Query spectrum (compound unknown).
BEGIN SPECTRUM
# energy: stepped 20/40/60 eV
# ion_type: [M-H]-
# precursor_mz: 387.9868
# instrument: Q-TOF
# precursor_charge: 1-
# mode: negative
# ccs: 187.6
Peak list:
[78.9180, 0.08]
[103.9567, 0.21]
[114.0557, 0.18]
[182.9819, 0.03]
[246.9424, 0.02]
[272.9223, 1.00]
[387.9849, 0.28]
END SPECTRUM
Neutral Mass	388.9933
Precursor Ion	C14H15BrNO5S-
Fragments	272.9223 C9H6BrO3S-; 114.0557 C5H8NO2-; 103.9567 C2O3S-; 78.9180 Br-
Diagnostic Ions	78.9180 = bromide
Formula	C14H16BrNO5S
Rdbe	7
Groups	carboxylic acid; amide; benzene ring; pyrrolidine; aryl bromide
Smiles	O=C(O)C1CCN(C(=O)CS(=O)(=O)Cc2ccc(Br)cc2)C1
